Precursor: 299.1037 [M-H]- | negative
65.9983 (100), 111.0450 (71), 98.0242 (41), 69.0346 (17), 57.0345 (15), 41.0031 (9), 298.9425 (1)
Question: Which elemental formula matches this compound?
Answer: C16H16N2O4
Question: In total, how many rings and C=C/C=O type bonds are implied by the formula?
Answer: 10
Question: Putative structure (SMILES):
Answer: COC(=O)C1=C(N)OC2=C(C(=O)CCC2)C1c1cccnc1
Question: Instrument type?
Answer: Orbitrap ID-X, MSn scans merged into one pseudo-MS2
Question: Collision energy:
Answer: stepped or merged NCE 15/20/40/60
